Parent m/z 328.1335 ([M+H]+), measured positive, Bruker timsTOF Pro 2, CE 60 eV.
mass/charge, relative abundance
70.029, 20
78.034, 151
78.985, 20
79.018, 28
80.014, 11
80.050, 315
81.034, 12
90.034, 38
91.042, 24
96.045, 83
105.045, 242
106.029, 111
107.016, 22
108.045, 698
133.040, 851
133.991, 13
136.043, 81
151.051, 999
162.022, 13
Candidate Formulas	C14H21N3O4S (+2.9 ppm), C17H17F4NO (+4.9 ppm), C11H19F2N3O6 (+6.2 ppm), C15H22FN3S2 (+7.0 ppm); 50 CHNOPSFCl formulas within 10 ppm
Formula	C14H21N3O4S
Smiles	CC(C)Oc1ccc(CNC(=O)N2CCS(=O)(=O)CC2)cn1
